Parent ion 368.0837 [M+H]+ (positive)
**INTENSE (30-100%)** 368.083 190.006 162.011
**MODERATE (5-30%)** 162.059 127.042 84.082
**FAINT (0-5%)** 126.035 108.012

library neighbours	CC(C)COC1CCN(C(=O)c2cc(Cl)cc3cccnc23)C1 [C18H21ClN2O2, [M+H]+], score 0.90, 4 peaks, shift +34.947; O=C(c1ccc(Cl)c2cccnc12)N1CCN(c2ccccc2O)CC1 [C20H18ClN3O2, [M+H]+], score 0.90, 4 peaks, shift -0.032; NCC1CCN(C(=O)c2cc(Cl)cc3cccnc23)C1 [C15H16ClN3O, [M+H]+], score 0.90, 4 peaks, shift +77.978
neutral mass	367.0757
formula	C16H18ClN3O3S
smiles	CS(=O)(=O)N1CCCC1CNC(=O)c1cc(Cl)cc2cccnc12
instrument	Bruker timsTOF Pro 2
collision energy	stepped 20/40/60 eV
ccs	179.7
